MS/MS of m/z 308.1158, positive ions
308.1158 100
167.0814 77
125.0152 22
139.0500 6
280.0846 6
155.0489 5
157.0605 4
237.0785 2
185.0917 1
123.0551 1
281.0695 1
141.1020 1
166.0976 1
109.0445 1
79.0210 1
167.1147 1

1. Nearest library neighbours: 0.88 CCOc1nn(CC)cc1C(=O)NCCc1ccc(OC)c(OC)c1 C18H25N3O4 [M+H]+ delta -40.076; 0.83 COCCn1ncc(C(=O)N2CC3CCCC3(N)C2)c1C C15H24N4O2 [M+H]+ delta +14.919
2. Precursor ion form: [M+H]+
3. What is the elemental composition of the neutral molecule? C15H18ClN3O2
4. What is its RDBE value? 8
5. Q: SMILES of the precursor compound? CCOc1nn(CC)cc1C(=O)NCc1ccc(Cl)cc1
6. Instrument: Orbitrap ID-X
7. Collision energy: NCE 20%
